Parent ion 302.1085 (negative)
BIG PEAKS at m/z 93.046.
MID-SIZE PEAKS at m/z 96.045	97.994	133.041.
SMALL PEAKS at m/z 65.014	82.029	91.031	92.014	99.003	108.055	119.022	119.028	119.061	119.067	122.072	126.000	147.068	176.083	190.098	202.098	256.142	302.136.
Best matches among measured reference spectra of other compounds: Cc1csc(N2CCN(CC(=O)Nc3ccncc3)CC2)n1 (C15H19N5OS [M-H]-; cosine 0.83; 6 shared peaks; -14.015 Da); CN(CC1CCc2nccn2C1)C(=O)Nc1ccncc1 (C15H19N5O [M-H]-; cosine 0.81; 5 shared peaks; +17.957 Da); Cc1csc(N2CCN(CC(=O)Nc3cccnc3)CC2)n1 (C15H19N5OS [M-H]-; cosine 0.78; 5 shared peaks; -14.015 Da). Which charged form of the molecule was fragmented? [M-H]-. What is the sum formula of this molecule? C14H17N5OS. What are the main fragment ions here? 190.098 C10H12N3O-, 176.083 C9H10N3O-, 133.041 C7H5N2O-, 119.061 C7H7N2-, 99.003 C3H3N2S-, 97.994 C3H2N2S-, 96.045 C5H6NO-, 93.046 C5H5N2-. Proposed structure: O=C(CN1CCN(c2nccs2)CC1)Nc1cccnc1. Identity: N-(pyridin-3-yl)-2-[4-(1,3-thiazol-2-yl)piperazin-1-yl]acetamide. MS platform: Bruker timsTOF Pro 2. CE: 40 eV. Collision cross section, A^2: 176.0.
